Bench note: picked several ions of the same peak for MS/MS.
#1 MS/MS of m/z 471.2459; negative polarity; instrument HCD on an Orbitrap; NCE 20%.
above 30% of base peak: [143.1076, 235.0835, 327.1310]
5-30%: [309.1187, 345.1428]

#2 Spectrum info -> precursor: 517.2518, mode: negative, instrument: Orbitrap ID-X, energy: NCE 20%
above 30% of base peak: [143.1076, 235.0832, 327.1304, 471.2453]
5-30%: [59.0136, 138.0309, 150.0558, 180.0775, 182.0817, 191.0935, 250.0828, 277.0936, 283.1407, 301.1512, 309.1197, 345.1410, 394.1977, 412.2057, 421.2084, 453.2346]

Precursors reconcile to 472.2532 from 471.2459 as [M-H]-, 472.2536 from 517.2518 as [M+HCOO]-.
Write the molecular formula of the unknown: C21H36N4O8
Note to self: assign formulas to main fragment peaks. from the [M+HCOO]- precursor, 471.2453 C21H35N4O8-, 345.1410 C13H21N4O7-, 327.1304 C13H19N4O6-, 235.0832 C10H11N4O3-, 143.1076 C8H15O2-
What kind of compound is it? Fatty Acyls / Fatty acid esters
Which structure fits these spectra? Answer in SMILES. CCCCCCCC(=O)OCC(O)C(OC)C1OC(C(=O)O)=CC(N=C(N)N)C1NC(C)=O
So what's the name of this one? Laninamivir octanoate
